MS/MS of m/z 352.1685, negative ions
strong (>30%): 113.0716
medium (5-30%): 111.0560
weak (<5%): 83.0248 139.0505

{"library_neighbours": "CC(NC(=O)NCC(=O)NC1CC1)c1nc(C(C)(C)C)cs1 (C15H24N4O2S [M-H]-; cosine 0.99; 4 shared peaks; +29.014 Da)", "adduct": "[M+HCOO]-", "formula": "C16H22FN3O2", "fragments": "113.0716 C5H9N2O-, 111.0560 C5H7N2O-", "smiles": "CC(C)(CNC(=O)NCC(=O)NC1CC1)c1ccc(F)cc1", "instrument": "Bruker timsTOF Pro 2", "collision_energy": "40 eV", "ccs": "185.0"}
